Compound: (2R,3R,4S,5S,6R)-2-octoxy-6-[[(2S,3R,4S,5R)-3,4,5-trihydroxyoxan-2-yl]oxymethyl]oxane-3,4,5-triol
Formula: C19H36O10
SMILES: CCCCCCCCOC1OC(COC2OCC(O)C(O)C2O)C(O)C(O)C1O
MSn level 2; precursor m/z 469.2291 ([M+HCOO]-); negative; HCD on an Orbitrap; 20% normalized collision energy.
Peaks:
44.9977 (12) (CHO2-), 291.1797 (22), 423.2217 (100) (C19H35O10-)
